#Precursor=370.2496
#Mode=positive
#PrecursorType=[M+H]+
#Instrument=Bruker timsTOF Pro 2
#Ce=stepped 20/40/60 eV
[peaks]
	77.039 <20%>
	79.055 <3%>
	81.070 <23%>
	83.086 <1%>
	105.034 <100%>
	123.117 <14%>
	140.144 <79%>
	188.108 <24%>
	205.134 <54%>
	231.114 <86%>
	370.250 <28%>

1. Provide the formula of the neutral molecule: C22H31N3O2
2. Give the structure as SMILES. O=C(NC1CCN(C(=O)c2ccccc2)CC1)NC1CC1C1CCCCC1
